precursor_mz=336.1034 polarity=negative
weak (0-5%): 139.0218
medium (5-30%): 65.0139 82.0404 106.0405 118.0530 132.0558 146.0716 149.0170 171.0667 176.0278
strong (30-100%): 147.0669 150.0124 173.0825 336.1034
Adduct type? [M-H]-. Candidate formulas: C16H15N7S (-0.9 ppm), C13H24NO5PS (-1.8 ppm), C11H18F2N5O3P (-2.5 ppm), C15H19F4NOS (-5.0 ppm); 35 CHNOPSFCl formulas within 5 ppm. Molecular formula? C16H15N7S. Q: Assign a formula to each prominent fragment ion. 176.0278 C8H6N3S-; 173.0825 C9H9N4-; 171.0667 C9H7N4-; 150.0124 C6H4N3S-; 149.0170 C7H5N2S-; 147.0669 C7H7N4-; 146.0716 C8H8N3-; 132.0558 C7H6N3-. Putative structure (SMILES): Cc1cc(NC2CN(c3ncnc4ccsc34)C2)n2nccc2n1. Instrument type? Orbitrap ID-X. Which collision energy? NCE 20/30/60 merged.
